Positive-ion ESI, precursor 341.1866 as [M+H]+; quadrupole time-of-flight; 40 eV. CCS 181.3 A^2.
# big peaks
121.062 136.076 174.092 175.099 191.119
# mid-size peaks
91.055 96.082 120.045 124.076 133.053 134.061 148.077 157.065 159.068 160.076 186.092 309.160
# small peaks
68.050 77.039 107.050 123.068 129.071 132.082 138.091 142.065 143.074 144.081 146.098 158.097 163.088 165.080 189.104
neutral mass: 340.1787
formula: C20H24N2O3
fragments: 191.119 C11H15N2O+; 175.099 C11H13NO+; 174.092 C11H12NO+; 160.076 C10H10NO+; 159.068 C10H9NO+; 136.076 C8H10NO+; 134.061 C8H8NO+; 91.055 C7H7+
smiles: COc1ccccc1N1CCC(NC(=O)C(OC)c2ccccc2)C1
